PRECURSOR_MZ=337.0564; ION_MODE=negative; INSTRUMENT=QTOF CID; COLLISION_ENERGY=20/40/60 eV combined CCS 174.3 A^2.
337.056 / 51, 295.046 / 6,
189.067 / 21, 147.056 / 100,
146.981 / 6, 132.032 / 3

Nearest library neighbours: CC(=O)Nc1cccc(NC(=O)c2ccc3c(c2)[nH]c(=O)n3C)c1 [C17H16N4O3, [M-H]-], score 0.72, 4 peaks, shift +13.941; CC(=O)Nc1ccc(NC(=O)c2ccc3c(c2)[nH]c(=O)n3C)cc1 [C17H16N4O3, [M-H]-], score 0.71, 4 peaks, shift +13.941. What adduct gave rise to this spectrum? [M-H]-. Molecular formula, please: C16H13ClF2N2O2. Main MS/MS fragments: 295.046 C14H10ClF2N2O-; 189.067 C10H9N2O2-; 147.056 C8H7N2O-. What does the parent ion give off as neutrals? C2H2O (ketene) to 295.046. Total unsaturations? 10. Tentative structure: CC(=O)Nc1ccc(C)cc1NC(=O)c1cc(F)c(F)cc1Cl.
